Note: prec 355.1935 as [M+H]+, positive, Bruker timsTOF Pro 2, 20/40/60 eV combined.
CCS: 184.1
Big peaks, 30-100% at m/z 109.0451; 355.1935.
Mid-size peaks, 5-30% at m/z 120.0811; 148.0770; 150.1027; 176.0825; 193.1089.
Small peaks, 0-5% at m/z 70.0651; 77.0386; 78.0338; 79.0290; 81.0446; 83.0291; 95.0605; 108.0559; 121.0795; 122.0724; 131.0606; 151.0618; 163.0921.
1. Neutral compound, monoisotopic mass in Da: 354.1856
2. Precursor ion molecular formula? C20H24FN4O+
3. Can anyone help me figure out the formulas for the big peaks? 193.1089 C9H13N4O+, 176.0825 C9H10N3O+, 151.0618 C6H7N4O+, 150.1027 C8H12N3+, 109.0451 C7H6F+
4. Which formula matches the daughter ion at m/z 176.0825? C9H10N3O+
5. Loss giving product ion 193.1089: C11H11F
6. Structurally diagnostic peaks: 109.0451 = fluorobenzyl, 70.0651 = pyrrolinium (proline/pyrrolidine immonium)
7. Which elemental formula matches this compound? C20H23FN4O
8. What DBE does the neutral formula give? 11
9. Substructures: amide, aniline nitrogen, benzene ring, pyrrolidine, aryl fluoride
10. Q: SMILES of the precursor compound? O=C(NC1CCC(c2ccc(F)cc2)C1)c1ccc(N2CCCC2)nn1
